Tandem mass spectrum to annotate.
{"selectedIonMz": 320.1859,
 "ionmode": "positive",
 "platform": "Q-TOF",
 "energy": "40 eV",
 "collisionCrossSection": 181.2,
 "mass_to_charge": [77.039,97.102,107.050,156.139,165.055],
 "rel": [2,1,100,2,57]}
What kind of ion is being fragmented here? [M+H]+
Composition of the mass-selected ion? C18H26NO4+
Annotated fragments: 165.055 C9H9O3+, 107.050 C7H7O+
Deduce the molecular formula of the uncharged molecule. C18H25NO4
double_bond_equivalents: 7
Which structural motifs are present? carboxylic acid; amide; benzene ring
Structural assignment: CN(Cc1ccc(OCC(=O)O)cc1)C(=O)C1CCCCCC1
